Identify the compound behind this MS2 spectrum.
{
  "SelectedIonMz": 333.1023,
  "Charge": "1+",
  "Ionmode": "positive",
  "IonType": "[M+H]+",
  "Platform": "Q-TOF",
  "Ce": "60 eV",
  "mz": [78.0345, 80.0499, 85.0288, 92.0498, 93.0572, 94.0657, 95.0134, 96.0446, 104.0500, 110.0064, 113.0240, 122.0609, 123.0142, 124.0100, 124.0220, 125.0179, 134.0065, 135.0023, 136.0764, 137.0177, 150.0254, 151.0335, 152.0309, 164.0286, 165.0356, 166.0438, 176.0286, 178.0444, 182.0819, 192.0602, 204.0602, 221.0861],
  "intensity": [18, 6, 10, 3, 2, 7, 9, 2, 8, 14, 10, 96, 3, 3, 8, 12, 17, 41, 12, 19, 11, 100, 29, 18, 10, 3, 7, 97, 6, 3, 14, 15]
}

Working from [M+H]+: M = 333.1023 - 1.0073 = 332.0950 Da.
Mass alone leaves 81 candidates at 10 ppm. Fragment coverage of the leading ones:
C12H17FN4O4S -1.3 ppm, 100%
C15H16N4O3S +2.1 ppm, 100%
C13H21N2O4PS -2.8 ppm, 95%
C11H15F2N6O2P -3.6 ppm, 98%
C10H17ClN8OS +4.7 ppm, 98%
Fragment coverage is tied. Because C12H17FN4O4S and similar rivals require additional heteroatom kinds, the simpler C15H16N4O3S is chosen (+2.1 ppm; RDBE 10).
Going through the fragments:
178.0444 C8H8N3S+, loss of C7H9NO3
164.0286 C7H6N3S+, loss of C8H11NO3
137.0177 C6H5N2S+, loss of C9H12N2O3
135.0023 C6H3N2S+, loss of C9H14N2O3
122.0609 C7H8NO+, loss of C8H9N3O2S
Hit: 2-(4-{thieno[2,3-d]pyrimidin-4-yl}piperazine-1-carbonyl)cyclopropane-1-carboxylic acid, C15H16N4O3S, O=C(O)C1CC1C(=O)N1CCN(c2ncnc3sccc23)CC1
